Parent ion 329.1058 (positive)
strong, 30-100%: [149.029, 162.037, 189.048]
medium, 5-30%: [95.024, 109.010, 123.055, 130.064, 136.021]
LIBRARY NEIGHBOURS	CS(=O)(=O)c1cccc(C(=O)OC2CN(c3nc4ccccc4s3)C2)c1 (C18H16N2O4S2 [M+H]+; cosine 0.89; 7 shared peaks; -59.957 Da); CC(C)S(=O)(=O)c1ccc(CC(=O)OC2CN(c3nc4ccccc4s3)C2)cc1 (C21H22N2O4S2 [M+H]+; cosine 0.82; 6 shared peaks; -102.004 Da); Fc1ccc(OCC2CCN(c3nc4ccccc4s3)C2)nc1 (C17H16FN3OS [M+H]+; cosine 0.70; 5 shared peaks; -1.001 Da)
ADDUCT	[M+H]+
CANDIDATE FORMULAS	C18H17ClN2O2 (+2.0 ppm), C8H17F5N4O2S (-2.2 ppm), C16H16N4O2S (-2.7 ppm), C14H10F2N8 (-3.4 ppm); 36 CHNOPSFCl formulas within 5 ppm
FORMULA	C16H16N4O2S
FRAGMENTS	189.048 C10H9N2S+, 162.037 C9H8NS+, 136.021 C7H6NS+, 123.055 C6H7N2O+, 95.024 C4H3N2O+
RDBE	11
SMILES	CCn1nccc1C(=O)OC1CN(c2nc3ccccc3s2)C1
INSTRUMENT	Orbitrap ID-X
COLLISION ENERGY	NCE 60%
